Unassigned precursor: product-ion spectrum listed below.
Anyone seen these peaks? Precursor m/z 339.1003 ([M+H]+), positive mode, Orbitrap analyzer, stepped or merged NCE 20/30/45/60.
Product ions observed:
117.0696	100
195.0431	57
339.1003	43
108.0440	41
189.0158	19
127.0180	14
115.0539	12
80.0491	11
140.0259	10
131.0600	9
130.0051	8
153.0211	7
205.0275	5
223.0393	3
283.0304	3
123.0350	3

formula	C18H15ClN4O
smiles	O=C(Nc1ccn(-c2ncccc2Cl)n1)C1CCc2ccccc21
